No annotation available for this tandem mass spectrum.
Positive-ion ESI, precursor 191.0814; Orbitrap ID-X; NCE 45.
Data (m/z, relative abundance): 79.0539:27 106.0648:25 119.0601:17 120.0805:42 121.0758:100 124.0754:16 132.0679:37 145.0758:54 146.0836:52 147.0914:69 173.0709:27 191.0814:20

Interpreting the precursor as [M+H]+ gives M = 191.0814 - 1.0073, i.e. 190.0741 Da.
Mass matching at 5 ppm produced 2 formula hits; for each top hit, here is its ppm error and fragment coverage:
C10H10N2O2 -0.5 ppm, 100%
C5H11ClN6 +4.0 ppm, 0%
Discriminating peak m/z 147.0914: C10H10N2O2 explains as C9H11N2+; C5H11ClN6 has no candidate.
Taking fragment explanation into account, C10H10N2O2 ranks highest (-0.5 ppm; RDBE 7).
Major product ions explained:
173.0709 C10H9N2O+, loss of water (H2O)
147.0914 C9H11N2+, loss of carbon dioxide (CO2)
146.0836 C9H10N2+, loss of CHO2
145.0758 C9H9N2+, loss of formic acid (or H2O + CO) (CH2O2)
132.0679 C8H8N2+, loss of C2H3O2
Substructures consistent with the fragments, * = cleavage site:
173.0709 *C(=O)c1c(C)nn2c(C)cccc12
147.0914 *c1c(C)nn2c(C)cccc12
146.0836 *c1c(C)nn2c(C)cccc12
145.0758 *c1c(C)nn2c(C)cccc12
The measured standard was 2,7-dimethylpyrazolo[1,5-a]pyridine-3-carboxylic acid (C10H10N2O2), SMILES Cc1nn2c(C)cccc2c1C(=O)O.
